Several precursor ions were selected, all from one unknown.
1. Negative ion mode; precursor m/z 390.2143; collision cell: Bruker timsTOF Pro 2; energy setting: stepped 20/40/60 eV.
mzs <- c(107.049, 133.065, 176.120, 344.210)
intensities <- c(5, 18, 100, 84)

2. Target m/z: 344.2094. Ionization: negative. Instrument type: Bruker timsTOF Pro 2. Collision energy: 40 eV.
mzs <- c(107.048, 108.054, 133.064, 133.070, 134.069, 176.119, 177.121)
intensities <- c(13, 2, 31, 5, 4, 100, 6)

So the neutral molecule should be 345.2161 from 390.2143 as [M+HCOO]-, 345.2167 from 344.2094 as [M-H]-.
FORMULA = C18H27N5O2
FRAGMENTS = from the [M+HCOO]- precursor, 344.210 C18H26N5O2-, 176.120 C10H14N3-, 107.049 C7H7O-
SMILES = O=C(NCCCN1CCCC1=O)Nc1ccc(N2CCCCC2)nc1
